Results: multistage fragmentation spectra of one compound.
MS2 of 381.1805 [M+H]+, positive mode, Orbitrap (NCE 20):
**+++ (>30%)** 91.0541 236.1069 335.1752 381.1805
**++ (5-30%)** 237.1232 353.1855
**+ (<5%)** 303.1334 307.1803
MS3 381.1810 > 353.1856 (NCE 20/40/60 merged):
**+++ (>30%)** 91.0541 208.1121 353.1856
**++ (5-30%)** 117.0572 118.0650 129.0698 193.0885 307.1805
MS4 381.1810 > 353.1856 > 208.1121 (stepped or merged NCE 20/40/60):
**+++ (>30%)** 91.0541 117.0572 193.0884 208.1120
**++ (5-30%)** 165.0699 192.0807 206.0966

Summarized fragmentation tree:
C22H25N2O4+ -(CO)-> C21H25N2O3+ -(C6H11NO3)-> C15H14N+
{"formula": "C22H24N2O4", "smiles": "CC(C)C(NC(=O)Cn1ccc2cc(OCc3ccccc3)ccc21)C(=O)O"}
